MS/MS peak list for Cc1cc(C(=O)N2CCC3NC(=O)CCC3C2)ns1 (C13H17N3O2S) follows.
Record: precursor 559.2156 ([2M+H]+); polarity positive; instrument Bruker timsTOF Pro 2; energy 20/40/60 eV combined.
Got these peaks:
Dominant at m/z 280.111 [C13H18N3O2S+].
Intermediate at m/z 112.077 [C6H10NO+], 126.001 [C5H4NOS+], 138.091 [C8H12NO+].
Minor at m/z 96.081 [C6H10N+], 120.078, 137.107 [C8H13N2+], 155.027 [C6H7N2OS+], 221.074 [C11H13N2OS+].
Ion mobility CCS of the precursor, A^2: 224.8
